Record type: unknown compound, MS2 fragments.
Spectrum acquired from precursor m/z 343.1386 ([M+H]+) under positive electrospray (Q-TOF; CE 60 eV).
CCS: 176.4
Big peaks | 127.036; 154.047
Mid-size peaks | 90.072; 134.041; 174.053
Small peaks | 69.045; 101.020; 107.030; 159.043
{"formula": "C15H17F3N4O2", "smiles": "FC(F)(F)c1ccccc1NC(=O)CN(CC)Cc1nc(C)no1"}
